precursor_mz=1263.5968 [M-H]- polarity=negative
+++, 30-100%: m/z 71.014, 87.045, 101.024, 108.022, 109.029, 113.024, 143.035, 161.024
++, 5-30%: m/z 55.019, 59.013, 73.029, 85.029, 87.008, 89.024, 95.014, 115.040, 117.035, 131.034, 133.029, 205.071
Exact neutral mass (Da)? 1264.6088
Elemental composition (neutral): C60H96O28
What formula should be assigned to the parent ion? C60H95O28-
What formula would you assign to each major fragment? 143.035 C6H7O4-; 113.024 C5H5O3-; 101.024 C4H5O3-; 87.045 C4H7O2-; 71.014 C3H3O2-
Class-specific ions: 113.024 = hexuronic-acid or hexose ring fragment
Which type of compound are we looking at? Prenol lipids / Terpene glycosides
Can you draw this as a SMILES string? CC(=O)OC1C(OC(=O)C(C)C)C2(CO)C(CC1(C)C)C1=CCC3C4(C)CCC(OC5OC(C)C(OC6OC(C(=O)O)C(O)C(OC7OC(CO)C(O)C(O)C7OC7OC(CO)C(O)C(O)C7O)C6O)C(O)C5O)C(C)(C)C4CCC3(C)C1(C)C(O)C2O
Instrument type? Orbitrap ID-X, MSn scans merged into one pseudo-MS2
Energy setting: stepped or merged NCE 20/30/40/45/60
